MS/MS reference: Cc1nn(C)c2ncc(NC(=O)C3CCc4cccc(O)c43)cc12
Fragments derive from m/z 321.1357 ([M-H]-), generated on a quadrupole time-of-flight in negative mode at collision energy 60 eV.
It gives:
intense, over 30%: 130.0425 [C7H4N3-]; 131.0504 [C9H7O-]; 133.0660 [C9H9O-]; 146.0598 [C9H8NO-] | moderate, 5 to 30%: 102.0481 [C8H6-]; 103.0560 [C8H7-]; 105.0337 [C7H5O-]; 156.0451 [C10H6NO-] | faint, up to 5%: 120.0561; 145.0518 [C7H5N4-]; 157.0535 [C8H5N4-]; 159.0449 [C10H7O2-]; 161.0834 [C8H9N4-]
CCS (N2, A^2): 181.7
